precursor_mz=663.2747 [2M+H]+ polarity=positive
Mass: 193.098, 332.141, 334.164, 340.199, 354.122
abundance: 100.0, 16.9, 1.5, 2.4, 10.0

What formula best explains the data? C17H18FN3O3. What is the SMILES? COCC(=O)Nc1cccc(NCC(=O)Nc2cccc(F)c2)c1. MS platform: Bruker timsTOF Pro 2. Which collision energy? 40 eV. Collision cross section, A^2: 254.9.
